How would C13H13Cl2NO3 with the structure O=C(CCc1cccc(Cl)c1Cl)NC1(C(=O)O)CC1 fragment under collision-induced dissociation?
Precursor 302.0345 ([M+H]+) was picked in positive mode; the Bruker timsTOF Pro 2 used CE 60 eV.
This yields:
INTENSE [> 30 %]: 102.0466 [C8H6+] 101.0392 [C8H5+] 137.0157 [C8H6Cl+] 158.9775 [C7H5Cl2+]
MODERATE [5–30 %]: 138.0235 [C8H7Cl+] 123.0000 [C7H4Cl+] 75.0236 [C6H3+] 172.9925 [C8H7Cl2+] 124.0080 [C7H5Cl+]
FAINT [≤ 5 %]: 89.0389 [C7H5+] 98.9999 112.0074 [C6H5Cl+]
